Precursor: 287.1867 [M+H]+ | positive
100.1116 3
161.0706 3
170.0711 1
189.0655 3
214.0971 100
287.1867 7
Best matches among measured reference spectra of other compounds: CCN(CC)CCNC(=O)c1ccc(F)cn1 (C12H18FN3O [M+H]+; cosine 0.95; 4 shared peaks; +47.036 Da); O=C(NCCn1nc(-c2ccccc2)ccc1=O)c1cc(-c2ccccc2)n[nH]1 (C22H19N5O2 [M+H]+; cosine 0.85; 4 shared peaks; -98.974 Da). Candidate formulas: C16H22N4O (+0.2 ppm), C13H23FN4O2 (-3.8 ppm), C15H26O5 (+4.9 ppm); 6 CHNOPSFCl formulas within 5 ppm. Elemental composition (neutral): C16H22N4O. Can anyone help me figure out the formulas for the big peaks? 214.0971 C12H12N3O+; 100.1116 C6H14N+. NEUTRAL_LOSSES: C4H11N (diethylamine) to 214.0971. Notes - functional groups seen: amide; tertiary amine; aniline nitrogen; benzene ring; pyridine. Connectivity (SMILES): C(CN(CC)CC)NC(=O)c1ccc2cc(N)ccc2n1. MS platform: Orbitrap ID-X. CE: NCE 30.
